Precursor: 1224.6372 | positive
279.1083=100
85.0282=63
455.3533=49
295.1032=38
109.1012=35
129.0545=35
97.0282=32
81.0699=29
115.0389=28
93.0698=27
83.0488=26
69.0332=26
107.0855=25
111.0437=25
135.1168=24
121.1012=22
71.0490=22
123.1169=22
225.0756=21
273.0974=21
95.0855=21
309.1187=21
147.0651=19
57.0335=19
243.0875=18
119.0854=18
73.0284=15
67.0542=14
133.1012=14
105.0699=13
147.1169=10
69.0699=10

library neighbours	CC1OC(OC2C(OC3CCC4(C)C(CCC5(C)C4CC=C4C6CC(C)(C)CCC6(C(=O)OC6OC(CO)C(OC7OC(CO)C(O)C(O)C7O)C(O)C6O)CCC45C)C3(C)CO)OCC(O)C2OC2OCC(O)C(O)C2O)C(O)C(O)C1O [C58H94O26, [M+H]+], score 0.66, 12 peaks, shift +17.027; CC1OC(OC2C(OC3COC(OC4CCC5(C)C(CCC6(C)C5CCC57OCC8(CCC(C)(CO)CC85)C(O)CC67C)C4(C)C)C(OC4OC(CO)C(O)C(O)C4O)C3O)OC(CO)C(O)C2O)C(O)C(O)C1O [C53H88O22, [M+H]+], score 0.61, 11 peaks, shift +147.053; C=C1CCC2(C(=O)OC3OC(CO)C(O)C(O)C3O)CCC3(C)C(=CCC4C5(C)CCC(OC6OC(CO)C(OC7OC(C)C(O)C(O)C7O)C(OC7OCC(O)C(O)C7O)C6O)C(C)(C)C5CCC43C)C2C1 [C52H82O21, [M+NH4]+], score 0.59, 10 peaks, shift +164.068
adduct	[M+NH4]+
formula	C58H94O26
np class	Terpenoids > Triterpenoids
smiles	CC(C)=CC1CC(C)(O)C2C3CCC4C5(C)CCC(OC6OCC(O)C(OC7OC(COC8OC(CO)C(O)C(O)C8O)C(O)C(O)C7OC7OCC(O)C(O)C7O)C6OC6OC(C)C(O)C(O)C6O)C(C)(C)C5CCC4(C)C34COC2(C4)O1
name	Jujuboside A
main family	Rhamnaceae
instrument	Orbitrap ID-X, MSn scans merged into one pseudo-MS2
collision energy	NCE 15/20/40/60 merged
